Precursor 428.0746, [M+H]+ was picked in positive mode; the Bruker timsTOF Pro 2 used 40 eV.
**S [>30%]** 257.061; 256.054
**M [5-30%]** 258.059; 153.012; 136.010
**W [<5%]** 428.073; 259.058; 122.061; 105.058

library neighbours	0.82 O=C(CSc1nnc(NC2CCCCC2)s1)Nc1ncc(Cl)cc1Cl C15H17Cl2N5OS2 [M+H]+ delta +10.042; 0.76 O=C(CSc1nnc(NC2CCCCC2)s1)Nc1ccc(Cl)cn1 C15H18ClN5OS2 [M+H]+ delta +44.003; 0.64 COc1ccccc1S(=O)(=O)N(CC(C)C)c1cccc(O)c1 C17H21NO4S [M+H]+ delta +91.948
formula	C20H17N3O4S2
fragments	258.059 C14H12NO2S+; 256.054 C13H10N3OS+; 153.012 C6H5N2OS+; 136.010 C6H4N2S+
smiles	c1(S(=O)(=O)N(C)c2ccc(Oc3ncnc4ccsc34)cc2)ccc(OC)cc1
